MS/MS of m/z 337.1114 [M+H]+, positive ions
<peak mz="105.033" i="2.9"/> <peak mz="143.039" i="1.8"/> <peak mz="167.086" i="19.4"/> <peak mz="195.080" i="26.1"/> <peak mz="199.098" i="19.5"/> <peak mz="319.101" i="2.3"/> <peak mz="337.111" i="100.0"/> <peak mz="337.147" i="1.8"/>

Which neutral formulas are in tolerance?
C18H16N4OS (-1.1 ppm), C15H17FN4O2S (-4.5 ppm), C13H20O10 (-4.5 ppm); 38 CHNOPSFCl formulas within 5 ppm
Neutral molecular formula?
C18H16N4OS
Formula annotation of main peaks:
195.080 C14H11O+; 167.086 C13H11+
Putative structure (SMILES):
Nc1cc(N)nc(SC(C(=O)c2ccccc2)c2ccccc2)n1
Name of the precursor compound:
2-[(4,6-diaminopyrimidin-2-yl)sulfanyl]-1,2-diphenylethanone
Which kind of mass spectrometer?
Orbitrap ID-X
Energy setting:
NCE 20
